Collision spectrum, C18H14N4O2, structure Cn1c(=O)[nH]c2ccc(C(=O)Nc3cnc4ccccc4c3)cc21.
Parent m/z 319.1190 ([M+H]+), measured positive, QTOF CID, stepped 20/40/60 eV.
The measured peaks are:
(92.050,59)
(116.050,27)
(118.066,34)
(119.061,163)
(128.050,28)
(145.077,184)
(146.061,49)
(147.056,333)
(171.056,242)
(175.051,361)
(319.120,1000)
CCS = 182.4
